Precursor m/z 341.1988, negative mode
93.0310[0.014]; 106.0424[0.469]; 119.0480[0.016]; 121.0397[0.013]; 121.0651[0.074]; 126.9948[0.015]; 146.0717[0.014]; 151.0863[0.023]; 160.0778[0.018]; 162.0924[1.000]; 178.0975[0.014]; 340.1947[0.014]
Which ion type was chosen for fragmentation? [M-H]-
Possible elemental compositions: C19H26N4O2 (+1.5 ppm), C14H26F4N4O (+5.3 ppm), C12H31FN6S2 (+7.3 ppm), C17H25F3N4 (+8.6 ppm); 34 CHNOPSFCl formulas within 10 ppm
MolecularFormula: C19H26N4O2
What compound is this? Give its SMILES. CCCCn1ncc(NC(=O)N2Cc3ccccc3OCC2C)c1C
Which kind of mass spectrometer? Bruker timsTOF Pro 2
Collision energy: 40 eV
Collision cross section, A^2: 191.3
